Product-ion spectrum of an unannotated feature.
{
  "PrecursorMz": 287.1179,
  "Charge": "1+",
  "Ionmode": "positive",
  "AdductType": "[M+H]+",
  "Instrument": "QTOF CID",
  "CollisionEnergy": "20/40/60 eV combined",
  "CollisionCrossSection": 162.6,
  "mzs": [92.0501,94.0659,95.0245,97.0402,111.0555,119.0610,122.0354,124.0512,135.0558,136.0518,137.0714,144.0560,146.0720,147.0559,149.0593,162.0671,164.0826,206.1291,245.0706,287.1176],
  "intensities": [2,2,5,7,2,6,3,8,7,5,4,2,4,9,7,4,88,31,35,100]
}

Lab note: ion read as [M+H]+, so M = 287.1179 - 1.0073 = 286.1106 Da.
For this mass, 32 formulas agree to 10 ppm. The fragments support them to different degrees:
C11H16ClFN6 -1.0 ppm, 99%
C11H18N4O3S +2.3 ppm, 99%
C17H19O2P -5.7 ppm, 98%
C13H19ClN2O3 +7.7 ppm, 96%
Fragments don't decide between C11H18N4O3S and C11H16ClFN6 here. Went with C11H18N4O3S (+2.3 ppm, RDBE 5).
Reading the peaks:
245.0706 C8H13N4O3S+, loss of propene (C3H6)
206.1291 C11H16N3O+, loss of H3NO2S
164.0826 C8H10N3O+, loss of C3H9NO2S
147.0559 C8H7N2O+, loss of C3H12N2O2S
124.0512 C5H6N3O+, loss of C6H13NO2S
Parts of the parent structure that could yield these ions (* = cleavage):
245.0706 *Oc1nccnc1N1CCC(S(N)(=O)=O)C1
206.1291 *C1CCN(c2nccnc2OCCC)C1
Structure: c1cnc(N2CCC(S(N)(=O)=O)C2)c(OCCC)n1 (C11H18N4O3S).
